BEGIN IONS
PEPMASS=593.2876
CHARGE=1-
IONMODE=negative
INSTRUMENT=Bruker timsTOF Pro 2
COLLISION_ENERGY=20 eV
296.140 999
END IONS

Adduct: [2M-H]-. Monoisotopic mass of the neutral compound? 297.1477. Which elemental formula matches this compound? C17H19N3O2. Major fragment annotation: 296.140 C17H18N3O2-. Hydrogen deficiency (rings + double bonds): 10.
